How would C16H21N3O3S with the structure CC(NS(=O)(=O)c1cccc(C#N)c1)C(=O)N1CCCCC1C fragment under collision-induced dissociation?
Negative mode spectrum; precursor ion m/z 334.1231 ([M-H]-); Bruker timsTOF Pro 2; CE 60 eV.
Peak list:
89.027=47, 101.028=44 [C7H3N-], 102.036=999 [C7H4N-], 116.050=113, 117.045=33, 118.029=35, 165.996=101 [C7H4NO2S-]
